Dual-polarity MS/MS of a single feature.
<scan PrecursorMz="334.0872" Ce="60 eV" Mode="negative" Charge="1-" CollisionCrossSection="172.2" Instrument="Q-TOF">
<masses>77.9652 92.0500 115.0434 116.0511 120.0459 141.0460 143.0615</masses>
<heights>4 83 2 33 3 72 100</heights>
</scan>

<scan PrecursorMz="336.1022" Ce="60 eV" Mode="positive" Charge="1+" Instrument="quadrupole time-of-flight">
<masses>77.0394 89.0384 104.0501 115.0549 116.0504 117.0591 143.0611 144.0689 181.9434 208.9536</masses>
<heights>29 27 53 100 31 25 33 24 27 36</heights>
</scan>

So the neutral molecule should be 335.0945 from 334.0872 as [M-H]-; 335.0949 from 336.1022 as [M+H]+.
1. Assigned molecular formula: C15H17N3O4S
2. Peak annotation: from the [M-H]- precursor, 143.0615 C9H7N2-; 141.0460 C9H5N2-; 92.0500 C6H6N-; 77.9652 NO2S-
3. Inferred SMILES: c1ccc(-n2cc(S(=O)(=O)N3CCC(C)(C(=O)O)C3)cn2)cc1
